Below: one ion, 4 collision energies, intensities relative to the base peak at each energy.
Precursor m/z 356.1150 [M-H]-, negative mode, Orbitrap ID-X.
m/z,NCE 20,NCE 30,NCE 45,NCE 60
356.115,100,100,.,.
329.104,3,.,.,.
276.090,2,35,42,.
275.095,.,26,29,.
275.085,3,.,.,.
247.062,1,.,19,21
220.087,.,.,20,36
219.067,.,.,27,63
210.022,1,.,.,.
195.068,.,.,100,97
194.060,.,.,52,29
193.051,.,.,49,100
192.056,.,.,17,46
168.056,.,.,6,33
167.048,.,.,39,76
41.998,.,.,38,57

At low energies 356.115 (C20H14N5O2-) dominates the spectrum; 193.051 (C11H5N4-) does so at high energies.
fragments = 247.062 C14H7N4O-, 219.067 C13H7N4-, 195.068 C11H7N4-, 194.060 C11H6N4-, 193.051 C11H5N4-, 192.056 C12H6N3-, 168.056 C10H6N3-, 167.048 C10H5N3-
formula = C20H15N5O2
smiles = C#CCNC(=O)c1cc(-c2cccnc2)nc2c1cnn2Cc1ccco1
